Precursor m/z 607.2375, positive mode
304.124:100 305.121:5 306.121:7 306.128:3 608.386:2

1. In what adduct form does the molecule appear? [2M+H]+
2. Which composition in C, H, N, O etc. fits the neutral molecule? C14H17N5OS
3. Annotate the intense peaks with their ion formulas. 304.124 C14H18N5OS+
4. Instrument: Bruker timsTOF Pro 2
5. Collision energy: 20 eV
6. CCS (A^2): 226.7
